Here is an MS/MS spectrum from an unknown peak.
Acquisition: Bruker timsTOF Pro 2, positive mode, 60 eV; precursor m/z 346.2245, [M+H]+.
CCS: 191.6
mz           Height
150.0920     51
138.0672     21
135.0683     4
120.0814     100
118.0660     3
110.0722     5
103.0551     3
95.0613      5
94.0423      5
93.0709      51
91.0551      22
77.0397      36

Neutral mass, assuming [M+H]+: 346.2245 - 1.0073 = 345.2172 Da.
19 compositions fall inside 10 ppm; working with C18H27N5O2 (+2.2 ppm; RDBE 8).
Explained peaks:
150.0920 C9H12NO+, loss of C9H16N4O
138.0672 C6H8N3O+, loss of C12H20N2O
135.0683 C6H7N4+, loss of C12H21NO2
120.0814 C8H10N+, loss of C10H18N4O2
110.0722 C5H8N3+, loss of C13H20N2O2
95.0613 C5H7N2+, loss of C13H21N3O2
91.0551 C7H7+, loss of C11H21N5O2
Q: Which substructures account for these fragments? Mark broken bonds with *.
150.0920 *Cc1ncc(C)c(OC)c1C
138.0672 *C(=O)Nc1c(C)nn(*)c1C
120.0814 *Cc1ncc(C)c(*)c1C
110.0722 *Nc1c(C)nn(*)c1C
The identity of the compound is COc1c(C)cnc(CNC(=O)Nc2c(C)nn(C(C)C)c2C)c1C, formula C18H27N5O2.
Caveat: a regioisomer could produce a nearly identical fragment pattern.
